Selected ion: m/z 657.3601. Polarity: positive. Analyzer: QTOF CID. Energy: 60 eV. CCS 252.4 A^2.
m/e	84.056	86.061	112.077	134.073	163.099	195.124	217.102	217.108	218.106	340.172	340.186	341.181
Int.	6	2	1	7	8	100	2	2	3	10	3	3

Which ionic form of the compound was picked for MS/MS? [2M+Na]+. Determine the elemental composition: C16H23N5O2. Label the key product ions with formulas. 195.124 C9H15N4O+, 163.099 C8H11N4+, 134.073 C7H8N3+. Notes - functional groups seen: methoxy; tertiary amine; pyrrolidine. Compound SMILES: n1oc2c(c1CN1CC(OC)CC1c1nc(C)n[nH]1)CCCC2.
